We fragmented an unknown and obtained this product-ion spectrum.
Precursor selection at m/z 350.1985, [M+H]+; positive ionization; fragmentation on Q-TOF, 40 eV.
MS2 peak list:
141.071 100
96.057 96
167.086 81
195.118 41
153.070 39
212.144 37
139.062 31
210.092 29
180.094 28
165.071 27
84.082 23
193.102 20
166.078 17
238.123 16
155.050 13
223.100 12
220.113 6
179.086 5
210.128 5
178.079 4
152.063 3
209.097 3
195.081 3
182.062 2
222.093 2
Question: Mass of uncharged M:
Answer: 349.1903
Question: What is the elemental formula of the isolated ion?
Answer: C20H24N5O+
Question: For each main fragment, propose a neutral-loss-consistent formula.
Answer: 167.086 C13H11+; 141.071 C11H9+; 96.057 C4H6N3+
Question: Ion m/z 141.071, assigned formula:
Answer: C11H9+
Question: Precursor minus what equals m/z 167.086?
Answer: C7H13N5O
Question: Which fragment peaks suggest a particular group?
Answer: 84.082 = tetrahydropyridinium (piperidine type)
Question: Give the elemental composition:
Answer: C20H23N5O
Question: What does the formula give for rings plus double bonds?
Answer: 12
Question: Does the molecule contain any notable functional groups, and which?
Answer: urea, benzene ring, piperidine
Question: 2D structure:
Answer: Cn1cnc(CNC(=O)N2CCC(c3cccc4ccccc34)CC2)n1
